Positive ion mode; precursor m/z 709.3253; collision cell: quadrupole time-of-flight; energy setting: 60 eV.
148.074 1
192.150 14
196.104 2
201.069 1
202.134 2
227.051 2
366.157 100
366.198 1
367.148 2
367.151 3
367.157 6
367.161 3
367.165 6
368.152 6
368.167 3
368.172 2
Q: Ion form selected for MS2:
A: [2M+Na]+
Q: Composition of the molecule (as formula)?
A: C14H25N5O3S
Q: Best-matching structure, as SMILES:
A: CC(C)c1nn(C)cc1NC(=O)NC1CCN(S(C)(=O)=O)CC1
